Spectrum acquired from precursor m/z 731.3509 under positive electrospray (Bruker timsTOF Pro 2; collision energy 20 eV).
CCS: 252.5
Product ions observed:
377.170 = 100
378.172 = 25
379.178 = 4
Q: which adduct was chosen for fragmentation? [2M+Na]+
What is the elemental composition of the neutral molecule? C18H22N6O2
